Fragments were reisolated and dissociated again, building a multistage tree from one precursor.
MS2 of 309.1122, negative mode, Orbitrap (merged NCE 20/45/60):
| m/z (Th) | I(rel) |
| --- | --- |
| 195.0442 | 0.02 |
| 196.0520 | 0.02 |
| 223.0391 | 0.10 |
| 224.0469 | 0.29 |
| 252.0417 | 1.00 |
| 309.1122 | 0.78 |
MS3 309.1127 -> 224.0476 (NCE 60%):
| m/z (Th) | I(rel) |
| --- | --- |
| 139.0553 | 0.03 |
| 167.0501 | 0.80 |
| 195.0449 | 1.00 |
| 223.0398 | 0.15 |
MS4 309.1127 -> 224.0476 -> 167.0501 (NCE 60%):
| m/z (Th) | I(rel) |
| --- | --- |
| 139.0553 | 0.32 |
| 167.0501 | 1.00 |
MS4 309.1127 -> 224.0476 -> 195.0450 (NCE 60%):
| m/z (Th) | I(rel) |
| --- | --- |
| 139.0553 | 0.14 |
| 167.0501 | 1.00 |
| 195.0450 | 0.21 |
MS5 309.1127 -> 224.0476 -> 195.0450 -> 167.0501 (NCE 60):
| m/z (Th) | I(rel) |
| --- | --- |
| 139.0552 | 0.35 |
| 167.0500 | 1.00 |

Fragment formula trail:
C19H17O4- -(C5H9O)-> C14H8O3- -(CHO)-> C13H7O2- -(CO)-> C12H7O-
State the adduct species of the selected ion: [M-H]-
Neutral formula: C19H18O4
So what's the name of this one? 3-(4-butoxyphenyl)-7-hydroxychromen-2-one
Elucidated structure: c1cc2cc(-c3ccc(OCCCC)cc3)c(=O)oc2cc1O
